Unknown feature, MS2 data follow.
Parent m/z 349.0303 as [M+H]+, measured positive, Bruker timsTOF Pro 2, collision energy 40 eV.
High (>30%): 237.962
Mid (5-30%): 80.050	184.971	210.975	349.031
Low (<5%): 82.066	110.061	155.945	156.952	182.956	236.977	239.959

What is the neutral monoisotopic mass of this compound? 348.0222. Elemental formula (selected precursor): C14H14BrN4O2+. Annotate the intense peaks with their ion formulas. 237.962 C8H5BrN3O+; 80.050 C5H6N+. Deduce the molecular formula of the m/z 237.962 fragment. C8H5BrN3O+. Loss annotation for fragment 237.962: C6H9NO. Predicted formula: C14H13BrN4O2. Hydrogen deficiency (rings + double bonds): 10. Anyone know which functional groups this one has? amide, nitrile, pyridine, imidazole, aryl bromide. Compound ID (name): N-{8-bromoimidazo[1,2-a]pyridin-3-yl}-4-cyanooxane-4-carboxamide. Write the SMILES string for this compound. O1CCC(C#N)(C(=O)Nc2cnc3c(Br)cccn23)CC1.
